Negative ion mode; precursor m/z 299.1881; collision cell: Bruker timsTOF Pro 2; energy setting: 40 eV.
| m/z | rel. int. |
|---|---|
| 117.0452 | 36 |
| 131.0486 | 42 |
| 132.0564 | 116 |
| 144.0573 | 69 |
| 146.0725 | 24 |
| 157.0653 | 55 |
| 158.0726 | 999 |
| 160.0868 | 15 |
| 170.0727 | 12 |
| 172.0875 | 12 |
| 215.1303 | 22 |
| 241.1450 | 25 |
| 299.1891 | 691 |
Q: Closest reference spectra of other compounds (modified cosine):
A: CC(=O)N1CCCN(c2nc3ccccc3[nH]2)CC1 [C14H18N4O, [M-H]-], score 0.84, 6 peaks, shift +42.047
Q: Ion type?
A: [M-H]-
Q: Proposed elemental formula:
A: C17H24N4O
Q: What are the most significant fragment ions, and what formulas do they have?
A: 158.0726 C9H8N3-, 144.0573 C8H6N3-, 132.0564 C7H6N3-
Q: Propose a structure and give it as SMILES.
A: c1ccc2[nH]c(N3CCCN(C4CCOCC4)CC3)nc2c1
Q: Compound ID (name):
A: 2-[4-(oxan-4-yl)-1,4-diazepan-1-yl]-1H-1,3-benzodiazole
